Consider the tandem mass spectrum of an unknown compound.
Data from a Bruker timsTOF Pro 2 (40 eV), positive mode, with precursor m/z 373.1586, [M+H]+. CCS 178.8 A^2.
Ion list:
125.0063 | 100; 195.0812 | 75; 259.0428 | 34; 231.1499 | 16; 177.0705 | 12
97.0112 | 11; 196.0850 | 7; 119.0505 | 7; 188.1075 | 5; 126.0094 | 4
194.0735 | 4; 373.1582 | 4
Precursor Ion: C20H25N2O3S+
Formula: C20H24N2O3S
Smiles: CNCC1CCN(C(=O)c2ccccc2CS(=O)(=O)c2ccccc2)C1
